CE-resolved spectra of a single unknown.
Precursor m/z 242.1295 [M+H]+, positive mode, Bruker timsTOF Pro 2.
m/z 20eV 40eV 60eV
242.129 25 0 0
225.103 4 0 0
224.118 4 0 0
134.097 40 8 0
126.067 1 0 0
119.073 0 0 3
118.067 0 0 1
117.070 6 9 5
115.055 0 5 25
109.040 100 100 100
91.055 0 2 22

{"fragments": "134.097 C9H12N+, 115.055 C9H7+, 109.040 C5H5N2O+, 91.055 C7H7+", "formula": "C14H15N3O", "smiles": "Cc1cc(C(=O)NC2CC2c2ccccc2)[nH]n1"}
